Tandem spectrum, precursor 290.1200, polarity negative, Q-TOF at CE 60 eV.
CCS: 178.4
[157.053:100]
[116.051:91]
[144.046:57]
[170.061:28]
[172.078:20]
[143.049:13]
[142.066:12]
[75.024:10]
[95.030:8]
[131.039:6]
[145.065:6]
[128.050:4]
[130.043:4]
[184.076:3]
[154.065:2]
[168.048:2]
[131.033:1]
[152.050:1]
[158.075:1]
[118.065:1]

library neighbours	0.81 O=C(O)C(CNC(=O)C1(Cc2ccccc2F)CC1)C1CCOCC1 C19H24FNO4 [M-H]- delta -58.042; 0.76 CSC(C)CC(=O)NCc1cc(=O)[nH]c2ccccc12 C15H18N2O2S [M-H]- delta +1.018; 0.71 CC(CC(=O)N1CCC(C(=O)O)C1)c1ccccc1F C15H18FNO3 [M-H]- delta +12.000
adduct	[M-H]-
candidate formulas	C8H20ClF2N5O2 (-0.3 ppm), C16H18FNO3 (+0.7 ppm), C13H23Cl2N3 (+1.3 ppm), C14H18ClN5 (+7.6 ppm); 23 CHNOPSFCl formulas within 10 ppm
formula	C16H18FNO3
fragments	157.053 C10H7NO-, 144.046 C9H6NO-, 116.051 C8H6N-
smiles	O=C(O)C1CCN(C(=O)C2(Cc3ccccc3F)CC2)C1
